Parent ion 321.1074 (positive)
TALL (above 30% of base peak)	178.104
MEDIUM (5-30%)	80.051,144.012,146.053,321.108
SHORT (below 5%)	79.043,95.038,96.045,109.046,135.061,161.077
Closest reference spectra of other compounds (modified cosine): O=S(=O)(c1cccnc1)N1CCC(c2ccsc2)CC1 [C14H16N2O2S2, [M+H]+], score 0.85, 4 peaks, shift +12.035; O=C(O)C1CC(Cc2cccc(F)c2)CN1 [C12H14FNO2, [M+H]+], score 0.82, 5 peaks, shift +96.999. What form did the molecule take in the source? [M+H]+. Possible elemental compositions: C16H17FN2O2S (+2.0 ppm), C14H22FO3PS (-3.1 ppm), C8H21FN4O4S2 (+4.1 ppm), C11H17F5N2OS (+6.1 ppm), C9H14F2N8OS (+6.8 ppm); 68 CHNOPSFCl formulas within 10 ppm. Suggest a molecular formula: C16H17FN2O2S. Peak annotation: 178.104 C11H13FN+, 161.077 C11H10F+, 146.053 C10H7F+, 144.012 C5H6NO2S+, 135.061 C9H8F+, 109.046 C7H6F+. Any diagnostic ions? 109.046 = fluorobenzyl. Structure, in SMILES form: CC1CC(c2ccc(F)cc2)CN1S(=O)(=O)c1cccnc1. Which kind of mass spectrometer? Bruker timsTOF Pro 2. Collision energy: 20/40/60 eV combined. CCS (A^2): 178.3.
